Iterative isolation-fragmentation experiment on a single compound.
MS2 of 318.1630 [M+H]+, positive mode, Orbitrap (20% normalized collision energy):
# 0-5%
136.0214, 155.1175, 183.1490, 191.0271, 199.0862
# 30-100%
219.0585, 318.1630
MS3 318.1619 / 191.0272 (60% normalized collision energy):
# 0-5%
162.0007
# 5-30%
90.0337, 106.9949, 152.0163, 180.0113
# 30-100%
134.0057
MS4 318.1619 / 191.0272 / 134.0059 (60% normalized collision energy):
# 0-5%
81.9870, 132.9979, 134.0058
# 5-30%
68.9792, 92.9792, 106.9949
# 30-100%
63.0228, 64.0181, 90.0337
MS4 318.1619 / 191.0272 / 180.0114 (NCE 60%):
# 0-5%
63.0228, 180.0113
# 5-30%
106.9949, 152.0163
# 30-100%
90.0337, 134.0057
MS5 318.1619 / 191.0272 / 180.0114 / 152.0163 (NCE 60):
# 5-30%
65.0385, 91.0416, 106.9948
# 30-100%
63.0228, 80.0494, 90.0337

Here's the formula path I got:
C17H24N3OS+, minus C8H17N gives C9H7N2OS+, minus C2H3NO gives C7H4NS+
Which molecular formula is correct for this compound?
C17H23N3OS
Top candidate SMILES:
O=C(NCCCNC1CCCCC1)c1nc2ccccc2s1
Compound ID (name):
N-[3-(cyclohexylamino)propyl]-1,3-benzothiazole-2-carboxamide
